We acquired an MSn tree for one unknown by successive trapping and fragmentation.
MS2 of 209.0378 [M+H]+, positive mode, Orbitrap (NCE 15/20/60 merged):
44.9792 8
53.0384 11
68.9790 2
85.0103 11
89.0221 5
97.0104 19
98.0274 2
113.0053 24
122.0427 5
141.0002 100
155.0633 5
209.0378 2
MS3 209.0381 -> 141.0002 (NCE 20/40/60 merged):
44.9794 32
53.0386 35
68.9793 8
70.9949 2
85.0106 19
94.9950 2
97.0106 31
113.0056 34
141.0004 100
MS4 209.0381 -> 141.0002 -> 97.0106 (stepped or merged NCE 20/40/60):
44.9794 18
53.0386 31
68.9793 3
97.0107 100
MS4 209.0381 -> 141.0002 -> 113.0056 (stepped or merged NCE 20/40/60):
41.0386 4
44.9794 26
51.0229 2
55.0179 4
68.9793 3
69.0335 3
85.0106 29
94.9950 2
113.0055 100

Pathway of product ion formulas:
C9H9N2O2S+ -(C3H4N2)-> C6H5O2S+ -(CO2)-> C5H5S+
C9H9N2O2S+ -(C3H4N2)-> C6H5O2S+ -(CO)-> C5H5OS+
{"formula": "C9H8N2O2S", "smiles": "O=C(O)c1ccc(Cn2cccn2)s1"}
